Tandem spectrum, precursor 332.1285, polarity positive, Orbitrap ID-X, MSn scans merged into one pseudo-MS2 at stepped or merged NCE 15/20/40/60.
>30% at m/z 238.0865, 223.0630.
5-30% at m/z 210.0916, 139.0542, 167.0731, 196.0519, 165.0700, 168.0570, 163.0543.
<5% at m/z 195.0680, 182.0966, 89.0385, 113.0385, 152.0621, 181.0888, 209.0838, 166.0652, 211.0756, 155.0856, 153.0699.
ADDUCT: [M+H]+
FORMULA: C21H17NO3
SMILES: Cc1cccc2c1NC(=O)C2(c1ccc(O)cc1)c1ccc(O)cc1
NAME: BHPI
